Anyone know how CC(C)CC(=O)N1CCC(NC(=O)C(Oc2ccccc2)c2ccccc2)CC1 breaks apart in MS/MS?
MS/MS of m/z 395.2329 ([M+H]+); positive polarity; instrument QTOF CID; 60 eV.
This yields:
mz,intensity,formula
82.065,100,C5H8N+
84.081,38,C5H10N+
90.046,10,C7H6+
91.055,79,C7H7+
106.065,12,C7H8N+
111.092,26,C6H11N2+
134.097,15,C9H12N+
146.097,11,C10H12N+
CCS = 198.6
